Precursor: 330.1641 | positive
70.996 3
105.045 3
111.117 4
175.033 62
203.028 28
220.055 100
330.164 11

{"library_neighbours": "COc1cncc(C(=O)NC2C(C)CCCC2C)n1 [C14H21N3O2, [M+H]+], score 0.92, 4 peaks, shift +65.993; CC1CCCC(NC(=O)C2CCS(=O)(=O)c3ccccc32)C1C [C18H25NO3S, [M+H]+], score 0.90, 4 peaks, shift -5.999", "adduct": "[M+H]+", "formula": "C18H23N3OS", "smiles": "CC1CCC(C)(NC(=O)Cc2csc(-c3cccnc3)n2)CC1", "instrument": "Bruker timsTOF Pro 2", "collision_energy": "20/40/60 eV combined", "ccs": "184.8"}
